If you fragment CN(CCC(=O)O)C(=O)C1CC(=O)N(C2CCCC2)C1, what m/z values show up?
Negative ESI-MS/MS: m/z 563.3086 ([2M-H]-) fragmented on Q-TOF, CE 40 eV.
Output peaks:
strong (>30%): 209.1296 281.1503
medium (5-30%): 102.0551 112.0396
CCS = 234.1
